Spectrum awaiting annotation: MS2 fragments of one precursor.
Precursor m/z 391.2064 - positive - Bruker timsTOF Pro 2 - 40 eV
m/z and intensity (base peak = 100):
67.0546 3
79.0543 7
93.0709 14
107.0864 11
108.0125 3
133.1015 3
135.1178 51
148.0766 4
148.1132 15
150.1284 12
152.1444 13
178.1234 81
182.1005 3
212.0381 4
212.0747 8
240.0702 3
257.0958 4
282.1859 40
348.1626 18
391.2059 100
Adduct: [M+H]+
Formula: C21H30N2O3S
Smiles: C(C)(C(=O)N1CC2CC3CC(C2)CC1C3)c1ccc(S(=O)(=O)N(C)C)cc1
